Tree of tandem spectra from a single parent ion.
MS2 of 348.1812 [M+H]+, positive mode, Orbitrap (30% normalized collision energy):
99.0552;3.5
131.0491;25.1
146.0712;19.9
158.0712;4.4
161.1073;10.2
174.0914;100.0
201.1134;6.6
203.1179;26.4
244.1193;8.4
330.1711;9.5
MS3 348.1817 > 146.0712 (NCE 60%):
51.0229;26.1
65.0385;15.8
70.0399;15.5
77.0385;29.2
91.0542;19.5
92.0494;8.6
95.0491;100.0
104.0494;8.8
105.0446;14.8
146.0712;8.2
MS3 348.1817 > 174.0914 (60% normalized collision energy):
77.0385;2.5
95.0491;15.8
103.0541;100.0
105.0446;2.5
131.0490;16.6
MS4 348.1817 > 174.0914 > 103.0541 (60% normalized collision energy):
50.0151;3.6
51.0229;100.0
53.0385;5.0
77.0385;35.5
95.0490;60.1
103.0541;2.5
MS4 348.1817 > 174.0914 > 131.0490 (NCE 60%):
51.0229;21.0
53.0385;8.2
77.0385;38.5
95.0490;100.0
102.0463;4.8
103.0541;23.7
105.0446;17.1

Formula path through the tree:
C20H22N5O+ -(C12H14N2O)-> C8H8N3+
C20H22N5O+ -(C9H10N4)-> C11H12NO+ -(C3H5NO)-> C8H7+
C20H22N5O+ -(C9H10N4)-> C11H12NO+ -(C2H5N)-> C9H7O+
Q: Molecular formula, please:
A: C20H21N5O
Q: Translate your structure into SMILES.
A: O=C1CC(c2ccccc2)N(Cc2ncnn2-c2ccccc2)CCN1
